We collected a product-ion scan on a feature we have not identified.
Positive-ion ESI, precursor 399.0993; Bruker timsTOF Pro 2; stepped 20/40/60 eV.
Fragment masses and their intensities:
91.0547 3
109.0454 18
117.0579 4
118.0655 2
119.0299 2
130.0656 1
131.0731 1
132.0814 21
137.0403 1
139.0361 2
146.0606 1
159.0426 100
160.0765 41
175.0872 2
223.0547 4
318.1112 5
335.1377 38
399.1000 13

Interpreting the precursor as [M+H]+ gives M = 399.0993 - 1.0073, i.e. 398.0920 Da.
10 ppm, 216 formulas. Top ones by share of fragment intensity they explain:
C11H23ClF3N4O2PS +0.1 ppm, 95%
C13H15FN8O4S -0.2 ppm, 100%
C15H18F4N2O4S -0.8 ppm, 100%
C9H19F4N6O3PS +1.8 ppm, 98%
C18H17F3N2O3S +2.1 ppm, 100%
The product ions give C18H17F3N2O3S and C13H15FN8O4S the same support; formula: C18H17F3N2O3S (+2.1 ppm, RDBE 10).
Going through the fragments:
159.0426 C8H6F3+, loss of C10H12N2O3S
117.0579 C8H7N+, loss of C10H11F3NO3S
91.0547 C7H7+, loss of C11H11F3N2O3S; benzyl/tropylium
The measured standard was N-[2-(2-oxo-2,3-dihydro-1H-indol-1-yl)ethyl]-1-[2-(trifluoromethyl)phenyl]methanesulfonamide (C18H17F3N2O3S), SMILES O=C1Cc2ccccc2N1CCNS(=O)(=O)Cc1ccccc1C(F)(F)F.
